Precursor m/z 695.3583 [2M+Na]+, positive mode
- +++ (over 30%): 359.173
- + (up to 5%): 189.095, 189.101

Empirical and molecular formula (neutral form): C21H24N2O2
Peak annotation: 359.173 C21H24N2NaO2+; 189.101 C9H14N2NaO+
Predicted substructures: amide, methoxy, benzene ring, pyridine
Give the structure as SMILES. COCCN(Cc1ccccn1)C(=O)C1CC12CCc1ccccc12
Instrument: Bruker timsTOF Pro 2
Energy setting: 20 eV
CCS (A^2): 267.2
